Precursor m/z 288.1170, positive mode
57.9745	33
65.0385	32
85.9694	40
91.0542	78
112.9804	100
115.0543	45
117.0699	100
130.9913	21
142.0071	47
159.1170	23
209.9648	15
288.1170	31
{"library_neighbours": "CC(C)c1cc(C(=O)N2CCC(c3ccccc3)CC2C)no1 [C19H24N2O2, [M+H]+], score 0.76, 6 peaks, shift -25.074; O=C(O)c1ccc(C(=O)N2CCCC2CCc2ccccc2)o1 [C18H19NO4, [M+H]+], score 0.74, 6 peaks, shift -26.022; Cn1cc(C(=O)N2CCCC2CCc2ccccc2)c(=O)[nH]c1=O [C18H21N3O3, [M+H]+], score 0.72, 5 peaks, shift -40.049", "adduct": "[M+H]+", "candidate_formulas": "C10H20F2NO4P (-0.3 ppm), C15H17N3OS (+1.7 ppm), C14H19ClFNO2 (+3.1 ppm); 14 CHNOPSFCl formulas within 5 ppm", "formula": "C15H17N3OS", "precursor_ion": "C15H18N3OS+", "rdbe": "9", "smiles": "O=C(c1cnsn1)N1CCCC1CCc1ccccc1", "instrument": "Orbitrap ID-X, MSn scans merged into one pseudo-MS2", "collision_energy": "NCE 20/30/40/60 merged"}
